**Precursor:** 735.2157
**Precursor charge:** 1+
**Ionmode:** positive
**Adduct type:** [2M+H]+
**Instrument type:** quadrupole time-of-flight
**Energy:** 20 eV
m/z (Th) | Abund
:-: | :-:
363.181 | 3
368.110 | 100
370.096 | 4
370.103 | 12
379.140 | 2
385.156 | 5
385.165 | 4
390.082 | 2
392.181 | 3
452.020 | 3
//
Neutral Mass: 367.1024
Formula: C16H21N3O3S2
